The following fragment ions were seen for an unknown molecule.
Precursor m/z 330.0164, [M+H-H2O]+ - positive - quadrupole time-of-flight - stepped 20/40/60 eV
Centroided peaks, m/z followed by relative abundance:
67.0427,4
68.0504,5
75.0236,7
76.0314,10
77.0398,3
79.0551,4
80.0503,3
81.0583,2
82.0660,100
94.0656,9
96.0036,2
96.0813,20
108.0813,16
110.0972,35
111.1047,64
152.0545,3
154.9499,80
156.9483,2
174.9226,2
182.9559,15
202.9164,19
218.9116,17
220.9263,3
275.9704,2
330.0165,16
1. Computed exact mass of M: 347.0191
2. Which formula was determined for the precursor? C13H17BrNO2S+
3. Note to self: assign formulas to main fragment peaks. 154.9499 C6H4Br+; 111.1047 C7H13N+; 82.0660 C5H8N+
4. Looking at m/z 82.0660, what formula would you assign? C5H8N+
5. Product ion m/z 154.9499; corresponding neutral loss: C7H13NO2S
6. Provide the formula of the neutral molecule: C13H18BrNO3S
7. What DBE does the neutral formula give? 5
8. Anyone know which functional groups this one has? alcohol; sulfonamide; benzene ring; aryl bromide
9. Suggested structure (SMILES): CC(C)(O)CN(C1CC1)S(=O)(=O)c1ccccc1Br
